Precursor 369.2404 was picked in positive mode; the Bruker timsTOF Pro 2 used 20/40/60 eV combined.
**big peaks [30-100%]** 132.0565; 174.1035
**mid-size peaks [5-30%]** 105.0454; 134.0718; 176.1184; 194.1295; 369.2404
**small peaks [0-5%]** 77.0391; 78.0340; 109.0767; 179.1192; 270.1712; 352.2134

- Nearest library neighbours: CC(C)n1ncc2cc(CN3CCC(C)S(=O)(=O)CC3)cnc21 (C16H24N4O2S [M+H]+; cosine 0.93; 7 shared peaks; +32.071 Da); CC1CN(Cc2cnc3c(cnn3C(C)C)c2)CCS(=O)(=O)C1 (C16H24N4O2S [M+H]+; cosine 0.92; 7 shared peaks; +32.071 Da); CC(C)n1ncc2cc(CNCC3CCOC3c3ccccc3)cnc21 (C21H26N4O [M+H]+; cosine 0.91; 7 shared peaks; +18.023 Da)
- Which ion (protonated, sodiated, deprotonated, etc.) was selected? [M+H]+
- Possible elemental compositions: C12H30ClFN10 (+1.0 ppm), C20H28N6O (+1.8 ppm), C19H32F4O2 (-2.0 ppm), C17H38ClN2O2P (-7.7 ppm); 35 CHNOPSFCl formulas within 10 ppm
- Formula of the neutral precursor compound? C20H28N6O
- Which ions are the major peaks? 174.1035 C10H12N3+, 134.0718 C7H8N3+, 132.0565 C7H6N3+
- Which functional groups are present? secondary amine; pyridine; pyrazole
- Best-matching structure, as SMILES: CCn1cc(C2OCCCC2NCc2cnc3c(cnn3C(C)C)c2)cn1
